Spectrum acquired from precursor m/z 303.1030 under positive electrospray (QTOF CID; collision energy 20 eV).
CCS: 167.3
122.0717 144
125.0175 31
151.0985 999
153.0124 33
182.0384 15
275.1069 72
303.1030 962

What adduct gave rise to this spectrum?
[M+H]+
What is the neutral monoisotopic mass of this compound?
302.0950
Candidate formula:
C13H14N6OS
Groups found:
secondary amine, thiophene
Please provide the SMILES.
C1C(NCc2nc(-c3cccs3)no2)CCc2ncnn21
